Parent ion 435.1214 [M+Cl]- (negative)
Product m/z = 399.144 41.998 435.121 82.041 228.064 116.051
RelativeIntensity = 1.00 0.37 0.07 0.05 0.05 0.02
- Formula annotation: C21H19F3N4O
- Signature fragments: 41.998 = cyanate
- 2D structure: C1C(C(=O)NC(c2ccccc2)c2n[nH]c(C)n2)C1c1ccc(C(F)(F)F)cc1
- MS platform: Orbitrap ID-X
- Which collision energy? stepped or merged NCE 15/20/60
